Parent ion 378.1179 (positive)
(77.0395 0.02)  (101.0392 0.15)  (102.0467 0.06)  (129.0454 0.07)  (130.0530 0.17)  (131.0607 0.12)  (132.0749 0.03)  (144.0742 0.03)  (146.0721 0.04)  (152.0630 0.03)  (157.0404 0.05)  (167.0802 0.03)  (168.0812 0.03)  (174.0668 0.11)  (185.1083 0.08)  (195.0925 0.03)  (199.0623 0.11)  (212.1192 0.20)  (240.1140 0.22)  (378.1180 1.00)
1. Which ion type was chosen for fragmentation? [M+H]+
2. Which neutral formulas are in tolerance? C16H21F2NO5S (-0.6 ppm), C11H20Cl2F3N7 (-0.8 ppm), C17H14F3N5O2 (+1.8 ppm), C13H19F4NO7 (+2.3 ppm), C10H24ClN5O6S (-7.8 ppm); 117 CHNOPSFCl formulas within 10 ppm
3. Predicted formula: C17H14F3N5O2
4. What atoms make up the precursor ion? C17H15F3N5O2+
5. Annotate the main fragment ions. 131.0607 C8H7N2+
6. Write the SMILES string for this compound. O=C(NC1(c2noc(C(F)(F)F)n2)CCCC1)c1cnnc2ccccc12
7. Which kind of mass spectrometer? Bruker timsTOF Pro 2
8. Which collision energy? stepped 20/40/60 eV
9. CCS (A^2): 185.9
